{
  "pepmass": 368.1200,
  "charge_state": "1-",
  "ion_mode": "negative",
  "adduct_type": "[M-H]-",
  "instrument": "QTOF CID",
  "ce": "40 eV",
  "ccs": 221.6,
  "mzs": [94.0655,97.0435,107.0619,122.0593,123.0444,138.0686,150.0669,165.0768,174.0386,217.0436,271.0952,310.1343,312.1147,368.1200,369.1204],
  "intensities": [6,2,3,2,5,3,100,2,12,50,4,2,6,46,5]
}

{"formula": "C18H19N5O2S", "smiles": "Cc1nc(-c2ccc(C(=O)N3CCCCC3c3nc(=O)[nH][nH]3)cc2)cs1"}
